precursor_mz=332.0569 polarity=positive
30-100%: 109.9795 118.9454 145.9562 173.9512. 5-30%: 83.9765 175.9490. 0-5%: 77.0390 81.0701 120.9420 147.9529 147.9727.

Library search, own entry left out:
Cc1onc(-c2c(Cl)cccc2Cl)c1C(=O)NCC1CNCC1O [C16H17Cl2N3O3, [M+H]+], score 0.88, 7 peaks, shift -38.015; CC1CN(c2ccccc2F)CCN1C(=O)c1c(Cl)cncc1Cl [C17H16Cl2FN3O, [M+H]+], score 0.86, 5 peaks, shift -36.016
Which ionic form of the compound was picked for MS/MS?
[M+H]+
Molecular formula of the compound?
C13H15Cl2N3O3
What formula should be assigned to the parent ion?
C13H16Cl2N3O3+
Annotate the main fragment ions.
173.9512 C6H2Cl2NO+, 145.9562 C5H2Cl2N+, 109.9795 C5HClN+
Please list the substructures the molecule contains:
amide, alcohol, pyridine, piperidine, aryl chloride
Canonical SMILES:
NC(=O)CC1(O)CCCN(C(=O)c2c(Cl)cncc2Cl)C1
MS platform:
Bruker timsTOF Pro 2
Collision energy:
60 eV
CCS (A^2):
166.0
